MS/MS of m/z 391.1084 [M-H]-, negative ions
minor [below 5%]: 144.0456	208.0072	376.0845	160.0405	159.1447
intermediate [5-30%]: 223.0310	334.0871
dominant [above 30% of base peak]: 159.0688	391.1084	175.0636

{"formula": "C17H20N4O5S", "smiles": "Cc1nnc(C2CN(S(=O)(=O)c3ccc4c(c3)C(C)(C)C(=O)N4)CCO2)o1", "instrument": "Bruker timsTOF Pro 2", "collision_energy": "40 eV", "ccs": "190.2"}
